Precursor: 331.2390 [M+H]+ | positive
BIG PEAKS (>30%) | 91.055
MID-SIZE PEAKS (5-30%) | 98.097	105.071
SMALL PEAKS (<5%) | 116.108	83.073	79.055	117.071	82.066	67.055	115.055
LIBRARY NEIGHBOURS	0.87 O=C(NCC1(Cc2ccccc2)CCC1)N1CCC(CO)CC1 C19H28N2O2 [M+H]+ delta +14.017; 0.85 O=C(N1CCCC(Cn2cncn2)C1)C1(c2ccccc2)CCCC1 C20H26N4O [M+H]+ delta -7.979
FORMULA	C20H30N2O2
FRAGMENTS	116.108 C6H14NO+; 105.071 C8H9+; 98.097 C6H12N+; 91.055 C7H7+; 83.073 C5H9N+
RDBE	7
GROUPS	alcohol; urea; benzene ring
SMILES	CN(CC1CC(O)C1)C(=O)NCC1(Cc2ccccc2)CCCC1
INSTRUMENT	Bruker timsTOF Pro 2
COLLISION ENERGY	60 eV
